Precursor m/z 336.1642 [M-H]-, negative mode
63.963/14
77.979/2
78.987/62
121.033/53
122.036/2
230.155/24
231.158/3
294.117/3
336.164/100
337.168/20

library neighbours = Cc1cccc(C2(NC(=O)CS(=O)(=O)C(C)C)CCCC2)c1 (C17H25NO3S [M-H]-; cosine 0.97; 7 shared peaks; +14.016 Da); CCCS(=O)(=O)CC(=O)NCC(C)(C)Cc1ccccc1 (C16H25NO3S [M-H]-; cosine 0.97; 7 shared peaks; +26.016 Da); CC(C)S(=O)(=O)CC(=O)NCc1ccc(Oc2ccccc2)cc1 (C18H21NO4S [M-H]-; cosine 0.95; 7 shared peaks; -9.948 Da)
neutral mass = 337.1712
formula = C18H27NO3S
fragments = 230.155 C15H20NO-; 121.033 C4H9O2S-; 78.987 CH3O2S-; 63.963 O2S-
smiles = C1(NC(=O)CS(=O)(=O)C(C)C)CCCCC1Cc1ccccc1
instrument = Bruker timsTOF Pro 2
collision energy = stepped 20/40/60 eV
ccs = 185.0
